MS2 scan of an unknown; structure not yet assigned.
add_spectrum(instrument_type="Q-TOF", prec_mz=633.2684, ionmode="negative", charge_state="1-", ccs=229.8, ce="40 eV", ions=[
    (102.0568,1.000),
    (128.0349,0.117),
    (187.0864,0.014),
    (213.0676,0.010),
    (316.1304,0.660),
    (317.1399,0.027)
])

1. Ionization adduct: [2M-H]-
2. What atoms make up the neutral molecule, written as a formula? C16H19N3O4
3. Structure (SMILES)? Cn1c(=O)c(CNC(=O)NCCCC(=O)O)cc2ccccc21
4. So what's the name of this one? 4-({[(1-methyl-2-oxo-1,2-dihydroquinolin-3-yl)methyl]carbamoyl}amino)butanoic acid
